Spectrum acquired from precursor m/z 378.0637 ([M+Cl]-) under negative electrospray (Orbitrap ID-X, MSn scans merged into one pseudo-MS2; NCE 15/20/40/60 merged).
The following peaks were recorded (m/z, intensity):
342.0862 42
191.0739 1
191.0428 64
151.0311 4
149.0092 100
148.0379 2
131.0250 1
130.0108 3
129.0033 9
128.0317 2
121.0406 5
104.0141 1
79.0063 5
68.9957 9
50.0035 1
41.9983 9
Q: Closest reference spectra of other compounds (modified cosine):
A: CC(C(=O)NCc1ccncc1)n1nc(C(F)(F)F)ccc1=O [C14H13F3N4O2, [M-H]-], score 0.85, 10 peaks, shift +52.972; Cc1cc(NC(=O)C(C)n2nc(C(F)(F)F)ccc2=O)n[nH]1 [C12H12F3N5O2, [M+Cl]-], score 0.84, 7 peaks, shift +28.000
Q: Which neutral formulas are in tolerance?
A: C15H13F4N3O2 (-0.3 ppm), C7H17F4N5O4S (+1.6 ppm), C14H18ClN3O5 (+2.3 ppm), C10H11F2N9O3 (-2.9 ppm), C13H23Cl2NO5 (-3.0 ppm); 42 CHNOPSFCl formulas within 5 ppm
Q: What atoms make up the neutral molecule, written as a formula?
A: C15H13F4N3O2
Q: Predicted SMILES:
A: Cc1ccc(F)cc1NC(=O)C(C)n1nc(C(F)(F)F)ccc1=O
